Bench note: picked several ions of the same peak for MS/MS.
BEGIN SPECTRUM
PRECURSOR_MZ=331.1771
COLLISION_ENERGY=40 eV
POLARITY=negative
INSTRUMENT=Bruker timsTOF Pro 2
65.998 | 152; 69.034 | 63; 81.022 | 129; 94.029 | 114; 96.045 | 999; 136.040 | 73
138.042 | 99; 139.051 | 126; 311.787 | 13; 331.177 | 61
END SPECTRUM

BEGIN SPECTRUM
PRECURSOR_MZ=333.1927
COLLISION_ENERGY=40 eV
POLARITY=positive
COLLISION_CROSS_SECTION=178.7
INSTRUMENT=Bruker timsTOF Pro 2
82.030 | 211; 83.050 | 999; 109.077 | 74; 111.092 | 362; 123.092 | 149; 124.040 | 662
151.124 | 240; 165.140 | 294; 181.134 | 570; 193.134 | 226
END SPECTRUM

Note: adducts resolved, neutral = 332.1844 from 331.1771 as [M-H]-, 332.1854 from 333.1927 as [M+H]+.
Which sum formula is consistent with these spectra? C17H24N4O3. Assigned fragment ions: from the [M-H]- precursor, 139.051 C6H7N2O2-; 138.042 C6H6N2O2-; 136.040 C7H6NO2-; 96.045 C5H6NO-; 94.029 C5H4NO-. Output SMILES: Cc1noc(C)c1C(=O)NCC1CCOC1c1c(C)nn(C)c1C. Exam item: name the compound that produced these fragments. 3,5-dimethyl-N-{[(2S,3R)-2-(1,3,5-trimethyl-1H-pyrazol-4-yl)oxolan-3-yl]methyl}-1,2-oxazole-4-carboxamide.
